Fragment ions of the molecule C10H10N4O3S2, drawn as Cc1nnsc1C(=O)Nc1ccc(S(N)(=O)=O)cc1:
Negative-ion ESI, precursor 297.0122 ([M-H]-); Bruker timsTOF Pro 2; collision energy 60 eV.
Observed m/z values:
- dominant: 70.9967 / 129.0584
- intermediate: 77.9662 [NO2S-] / 78.9729 [HNO2S-] / 79.9816 [H2NO2S-] / 105.0474 / 130.0658
- minor: 63.9623 [O2S-]
